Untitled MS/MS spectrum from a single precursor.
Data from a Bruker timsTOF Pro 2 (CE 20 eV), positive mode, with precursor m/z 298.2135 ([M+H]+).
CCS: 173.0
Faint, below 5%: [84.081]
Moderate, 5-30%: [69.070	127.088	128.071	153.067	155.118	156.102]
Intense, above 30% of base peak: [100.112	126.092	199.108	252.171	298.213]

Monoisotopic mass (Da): 297.2052. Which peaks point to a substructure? 84.081 = tetrahydropyridinium (piperidine type). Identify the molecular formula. C15H27N3O3. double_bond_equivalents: 4. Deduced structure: C(C)OC(=O)N1CCC(NC(=O)N(C)CC2CCC2)CC1. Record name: ethyl 4-{[(cyclobutylmethyl)(methyl)carbamoyl]amino}piperidine-1-carboxylate.
